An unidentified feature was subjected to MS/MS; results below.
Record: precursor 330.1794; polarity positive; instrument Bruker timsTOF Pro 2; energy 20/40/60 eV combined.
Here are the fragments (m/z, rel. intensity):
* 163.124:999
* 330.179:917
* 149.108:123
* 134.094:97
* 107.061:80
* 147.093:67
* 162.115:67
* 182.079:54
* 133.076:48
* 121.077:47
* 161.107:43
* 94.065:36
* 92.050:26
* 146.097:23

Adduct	[M+H]+
Formula	C16H22F3N3O
Groups	alcohol; tertiary amine; aniline nitrogen; pyridine; piperidine; pyrrolidine; trifluoromethyl
Smiles	OC1(C(F)(F)F)CCN(Cc2ccc(N3CCCC3)nc2)CC1
